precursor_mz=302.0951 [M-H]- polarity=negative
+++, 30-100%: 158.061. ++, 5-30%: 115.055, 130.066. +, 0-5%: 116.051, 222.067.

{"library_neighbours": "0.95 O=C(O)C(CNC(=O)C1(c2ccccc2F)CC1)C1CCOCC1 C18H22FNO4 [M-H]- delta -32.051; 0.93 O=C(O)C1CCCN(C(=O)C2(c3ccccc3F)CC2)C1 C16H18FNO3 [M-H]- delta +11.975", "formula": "C15H14FN3O3", "fragments": "222.067 C13H8N3O-, 158.061 C10H8NO-, 130.066 C9H8N-, 115.055 C9H7-", "groups": "carboxylic acid; amide; benzene ring; pyrazole; aryl fluoride", "smiles": "Fc1ccccc1C1(C(=O)Nc2ccn(CC(=O)O)n2)CC1", "instrument": "Bruker timsTOF Pro 2", "collision_energy": "40 eV", "ccs": "169.2"}
